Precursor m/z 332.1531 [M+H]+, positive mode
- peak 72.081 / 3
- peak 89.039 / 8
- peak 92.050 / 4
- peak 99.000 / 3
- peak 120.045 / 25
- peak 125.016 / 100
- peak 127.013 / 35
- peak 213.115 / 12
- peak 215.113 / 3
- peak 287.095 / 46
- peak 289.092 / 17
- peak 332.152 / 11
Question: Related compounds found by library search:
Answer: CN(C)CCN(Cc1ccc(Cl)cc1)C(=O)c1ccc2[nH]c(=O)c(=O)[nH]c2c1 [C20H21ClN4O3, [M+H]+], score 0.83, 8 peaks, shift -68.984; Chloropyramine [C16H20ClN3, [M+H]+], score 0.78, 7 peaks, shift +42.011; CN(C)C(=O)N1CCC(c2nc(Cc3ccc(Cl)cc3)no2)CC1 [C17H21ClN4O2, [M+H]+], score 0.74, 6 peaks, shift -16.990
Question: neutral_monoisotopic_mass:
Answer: 331.1451
Question: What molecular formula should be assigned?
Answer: C18H22ClN3O
Question: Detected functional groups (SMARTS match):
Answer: amide, tertiary amine, benzene ring, pyridine, aryl chloride
Question: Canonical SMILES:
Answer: CN(C)CCN(Cc1ccc(Cl)cc1)C(=O)Cc1cccnc1
Question: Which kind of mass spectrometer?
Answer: Bruker timsTOF Pro 2
Question: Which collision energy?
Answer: stepped 20/40/60 eV
Question: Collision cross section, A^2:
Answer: 179.1
